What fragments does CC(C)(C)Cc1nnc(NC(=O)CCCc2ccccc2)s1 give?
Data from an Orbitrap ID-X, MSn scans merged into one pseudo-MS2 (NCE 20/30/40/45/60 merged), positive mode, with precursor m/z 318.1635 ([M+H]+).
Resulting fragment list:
DOMINANT, > 30 %: 318.163, 172.090, 116.027, 75.001
INTERMEDIATE, 5–30 %: 147.080, 129.070, 91.054, 57.070, 47.990, 43.029
MINOR, ≤ 5 %: 128.062, 74.006
